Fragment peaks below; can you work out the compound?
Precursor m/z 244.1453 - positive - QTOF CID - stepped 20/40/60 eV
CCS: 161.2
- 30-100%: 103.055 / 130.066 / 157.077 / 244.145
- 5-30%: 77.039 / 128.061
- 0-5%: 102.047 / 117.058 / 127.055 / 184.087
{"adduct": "[M+H]+", "formula": "C14H17N3O", "smiles": "CCCNC(=O)Cn1cc(-c2ccccc2)cn1"}
